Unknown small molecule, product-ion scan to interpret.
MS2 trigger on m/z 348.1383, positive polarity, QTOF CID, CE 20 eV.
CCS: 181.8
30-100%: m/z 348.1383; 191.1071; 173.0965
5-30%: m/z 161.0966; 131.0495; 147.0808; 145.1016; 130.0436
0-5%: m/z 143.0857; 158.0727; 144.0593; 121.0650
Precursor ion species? [M+H]+
Which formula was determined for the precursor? C17H22N3O3S+
Which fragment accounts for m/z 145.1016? C11H13+
Molecular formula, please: C17H21N3O3S
Rings/DBs: 9
Best-matching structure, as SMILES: CCc1nnc(NC(=O)C2(c3ccccc3OC)CCOCC2)s1
What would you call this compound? N-(5-ethyl-1,3,4-thiadiazol-2-yl)-4-(2-methoxyphenyl)oxane-4-carboxamide
